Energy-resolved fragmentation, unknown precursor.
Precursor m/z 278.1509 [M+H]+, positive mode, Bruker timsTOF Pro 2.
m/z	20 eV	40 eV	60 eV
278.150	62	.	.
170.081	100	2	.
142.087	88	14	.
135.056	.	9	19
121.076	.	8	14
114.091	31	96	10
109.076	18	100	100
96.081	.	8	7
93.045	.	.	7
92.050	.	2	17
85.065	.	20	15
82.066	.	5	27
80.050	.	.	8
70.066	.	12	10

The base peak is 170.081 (C8H12NO3+) when the collision energy is low and 109.076 (C6H9N2+) when it is high.
- Elemental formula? C14H19N3O3
- SMILES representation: Cc1ccc(NC(=O)CN2CCCCC(O)C2=O)cn1
